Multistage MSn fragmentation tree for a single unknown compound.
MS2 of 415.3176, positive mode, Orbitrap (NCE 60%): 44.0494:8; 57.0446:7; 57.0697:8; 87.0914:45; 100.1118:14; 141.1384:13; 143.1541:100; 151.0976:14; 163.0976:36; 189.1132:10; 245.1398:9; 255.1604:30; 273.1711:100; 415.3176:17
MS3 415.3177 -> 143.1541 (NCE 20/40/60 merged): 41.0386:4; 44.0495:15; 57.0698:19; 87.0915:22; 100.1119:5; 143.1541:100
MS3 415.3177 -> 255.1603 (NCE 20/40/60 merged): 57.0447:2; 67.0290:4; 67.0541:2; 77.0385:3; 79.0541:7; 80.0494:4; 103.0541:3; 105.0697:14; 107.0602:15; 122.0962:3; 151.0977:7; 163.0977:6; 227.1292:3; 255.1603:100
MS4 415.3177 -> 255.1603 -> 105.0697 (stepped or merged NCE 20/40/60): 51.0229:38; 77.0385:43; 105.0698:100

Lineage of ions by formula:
C23H39N6O+ -(C15H20N4O)-> C8H19N2+
C23H39N6O+ -(C8H20N2O)-> C15H19N4+ -(C7H10N4)-> C8H9+
PRECURSOR_TYPE: [M+H]+
Formula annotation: C23H38N6O
Structure, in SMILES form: N1(CC(C)C)CCN(C(=O)CCC2CCN(c3cc(NC4CC4)ncn3)CC2)CC1
